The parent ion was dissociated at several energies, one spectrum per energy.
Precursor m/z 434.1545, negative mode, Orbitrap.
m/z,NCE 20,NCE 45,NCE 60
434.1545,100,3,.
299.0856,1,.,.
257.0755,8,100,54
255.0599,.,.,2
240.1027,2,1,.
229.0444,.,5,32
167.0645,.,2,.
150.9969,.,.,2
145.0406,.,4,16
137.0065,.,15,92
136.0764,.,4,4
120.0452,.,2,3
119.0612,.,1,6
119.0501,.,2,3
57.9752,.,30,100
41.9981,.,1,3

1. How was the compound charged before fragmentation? [M-H]-
2. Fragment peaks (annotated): 257.0755 C14H13N2OS-, 229.0444 C12H9N2OS-
3. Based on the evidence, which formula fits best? C24H25N3O3S
4. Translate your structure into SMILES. COc1ccccc1CCNC(=O)C1CCCc2sc(NC(=O)c3ccccc3)nc21
